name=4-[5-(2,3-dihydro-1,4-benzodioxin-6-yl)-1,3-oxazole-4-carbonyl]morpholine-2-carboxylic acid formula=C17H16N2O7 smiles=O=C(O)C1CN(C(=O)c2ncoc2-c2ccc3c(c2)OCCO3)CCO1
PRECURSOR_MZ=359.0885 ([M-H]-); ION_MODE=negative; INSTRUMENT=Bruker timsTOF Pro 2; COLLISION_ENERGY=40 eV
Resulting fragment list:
TALL: 118.0306 146.0249 174.0202 202.0511. MEDIUM: 144.0463 172.0411. SHORT: 130.0515 214.0495.
